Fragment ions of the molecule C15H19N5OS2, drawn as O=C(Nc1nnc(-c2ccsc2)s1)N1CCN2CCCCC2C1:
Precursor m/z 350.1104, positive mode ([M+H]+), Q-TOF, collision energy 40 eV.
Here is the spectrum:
98.0971 4
108.9986 4
110.0067 15
139.1241 9
141.1393 82
141.9786 3
150.9969 3
166.9742 9
167.1185 3
209.9798 100
CCS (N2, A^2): 188.2
